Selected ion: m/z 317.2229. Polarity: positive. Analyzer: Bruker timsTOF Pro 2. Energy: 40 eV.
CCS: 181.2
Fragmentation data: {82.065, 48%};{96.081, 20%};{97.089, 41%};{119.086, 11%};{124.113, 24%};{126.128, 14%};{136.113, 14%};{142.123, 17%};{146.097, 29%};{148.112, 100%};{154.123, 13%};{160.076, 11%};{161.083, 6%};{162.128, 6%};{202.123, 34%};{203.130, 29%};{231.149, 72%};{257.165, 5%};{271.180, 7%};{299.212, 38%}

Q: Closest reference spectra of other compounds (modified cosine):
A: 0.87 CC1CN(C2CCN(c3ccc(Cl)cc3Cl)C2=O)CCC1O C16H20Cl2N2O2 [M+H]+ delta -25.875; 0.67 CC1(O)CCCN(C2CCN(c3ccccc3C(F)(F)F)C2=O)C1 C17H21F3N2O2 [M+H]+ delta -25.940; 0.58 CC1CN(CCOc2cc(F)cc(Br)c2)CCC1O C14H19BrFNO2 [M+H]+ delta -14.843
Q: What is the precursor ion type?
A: [M+H]+
Q: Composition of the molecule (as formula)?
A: C19H28N2O2
Q: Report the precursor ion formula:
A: C19H29N2O2+
Q: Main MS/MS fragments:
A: 231.149 C14H19N2O+; 148.112 C10H14N+; 82.065 C5H8N+
Q: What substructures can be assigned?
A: lactam; alcohol; tertiary amine; benzene ring; piperidine
Q: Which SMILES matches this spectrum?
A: Cc1cc(C)c(N2CCC(N3CCC(O)C(C)C3)C2=O)c(C)c1
Q: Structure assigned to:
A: 3-(4-hydroxy-3-methylpiperidin-1-yl)-1-(2,4,6-trimethylphenyl)pyrrolidin-2-one
